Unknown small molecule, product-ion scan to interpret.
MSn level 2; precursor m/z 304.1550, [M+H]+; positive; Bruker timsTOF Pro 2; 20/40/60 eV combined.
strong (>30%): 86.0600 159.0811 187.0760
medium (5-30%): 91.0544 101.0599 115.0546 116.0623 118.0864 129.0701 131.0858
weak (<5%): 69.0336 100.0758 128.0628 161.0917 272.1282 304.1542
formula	C17H21NO4
smiles	COC(=O)CCCNC(=O)Cc1coc2c(C)c(C)ccc12
